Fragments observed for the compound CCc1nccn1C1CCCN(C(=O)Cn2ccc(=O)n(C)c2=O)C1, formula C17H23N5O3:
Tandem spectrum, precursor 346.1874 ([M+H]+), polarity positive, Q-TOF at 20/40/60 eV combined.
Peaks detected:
mz,intensity,formula
346.188,999,C17H24N5O3+
250.119,29,C12H16N3O3+
167.046,279,C7H7N2O3+
139.051,479,C6H7N2O2+
97.076,55,C5H9N2+
84.081,367,C5H10N+
82.030,461,C4H4NO+
Collision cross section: 179.1
